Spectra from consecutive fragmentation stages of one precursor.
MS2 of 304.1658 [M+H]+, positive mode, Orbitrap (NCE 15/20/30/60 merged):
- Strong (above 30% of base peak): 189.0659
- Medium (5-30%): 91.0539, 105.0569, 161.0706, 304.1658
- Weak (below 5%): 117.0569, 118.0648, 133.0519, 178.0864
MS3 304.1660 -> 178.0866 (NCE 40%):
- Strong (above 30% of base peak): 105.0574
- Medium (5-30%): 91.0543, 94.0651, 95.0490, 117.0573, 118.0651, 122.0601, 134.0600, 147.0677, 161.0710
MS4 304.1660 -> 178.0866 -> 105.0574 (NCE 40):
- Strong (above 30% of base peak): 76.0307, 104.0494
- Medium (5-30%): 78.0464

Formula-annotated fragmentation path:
C16H22N3O3+ -(C6H10N2O)-> C10H12NO2+ -(C3H5O2)-> C7H7N+
{"formula": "C16H21N3O3", "smiles": "N1CCN(c2ccc(C(=O)N3CCOCCC3C)cc2)C1=O"}
